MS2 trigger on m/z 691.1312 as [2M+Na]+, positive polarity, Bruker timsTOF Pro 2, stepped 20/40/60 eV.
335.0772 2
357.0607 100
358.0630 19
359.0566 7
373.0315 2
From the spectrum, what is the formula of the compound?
C12H13F3N4O2S
